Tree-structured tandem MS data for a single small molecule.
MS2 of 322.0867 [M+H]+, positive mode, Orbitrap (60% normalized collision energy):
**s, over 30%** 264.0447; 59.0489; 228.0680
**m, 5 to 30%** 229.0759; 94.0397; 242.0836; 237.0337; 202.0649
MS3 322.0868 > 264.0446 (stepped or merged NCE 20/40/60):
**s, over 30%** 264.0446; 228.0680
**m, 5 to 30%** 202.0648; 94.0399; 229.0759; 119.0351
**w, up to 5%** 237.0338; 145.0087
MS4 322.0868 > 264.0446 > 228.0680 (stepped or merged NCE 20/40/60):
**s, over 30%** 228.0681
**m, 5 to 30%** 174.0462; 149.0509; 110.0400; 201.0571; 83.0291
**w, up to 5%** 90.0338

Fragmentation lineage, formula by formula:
C14H14ClFN5O+ -(C3H6O)-> C11H8ClFN5+ -(ClH)-> C11H7FN5+
Predicted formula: C14H13ClFN5O
Deduced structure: COCCn1cnc2c(Nc3ccc(Cl)c(F)c3)ncnc21
